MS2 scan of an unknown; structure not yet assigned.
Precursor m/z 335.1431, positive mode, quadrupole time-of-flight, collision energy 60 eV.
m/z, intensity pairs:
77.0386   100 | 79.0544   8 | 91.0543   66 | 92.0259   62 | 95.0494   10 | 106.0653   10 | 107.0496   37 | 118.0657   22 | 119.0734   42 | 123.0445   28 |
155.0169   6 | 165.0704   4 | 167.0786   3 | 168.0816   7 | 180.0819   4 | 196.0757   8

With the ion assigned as [M+H]+, the free molecule has mass 335.1431 - 1.0073 = 334.1358.
Accurate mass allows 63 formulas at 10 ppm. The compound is C17H22N2O3S (+2.1 ppm, 8 rings plus double bonds).
How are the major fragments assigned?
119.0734 C8H9N+, loss of C9H14NO3S
118.0657 C8H8N+, loss of C9H15NO3S
107.0496 C7H7O+, loss of C10H16N2O2S
95.0494 C6H7O+, loss of C11H16N2O2S
92.0259 C6H4O+, loss of C11H19N2O2S
91.0543 C7H7+, loss of C10H16N2O3S; benzyl/tropylium
77.0386 C6H5+, loss of C11H18N2O3S; phenyl
Our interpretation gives N-{5-[(dimethylamino)methyl]-2-methylphenyl}-4-methoxybenzene-1-sulfonamide (C17H22N2O3S): COc1ccc(S(=O)(=O)Nc2cc(CN(C)C)ccc2C)cc1
